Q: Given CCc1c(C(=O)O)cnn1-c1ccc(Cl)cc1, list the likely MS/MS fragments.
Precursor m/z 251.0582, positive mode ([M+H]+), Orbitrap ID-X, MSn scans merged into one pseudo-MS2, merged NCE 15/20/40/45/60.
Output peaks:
251.0580:100 207.0683:21 179.0370:20 117.0571:10 166.0417:9 138.0103:7 192.0447:7 130.0649:6 139.0056:6 129.0100:5 89.0385:4 90.0463:3
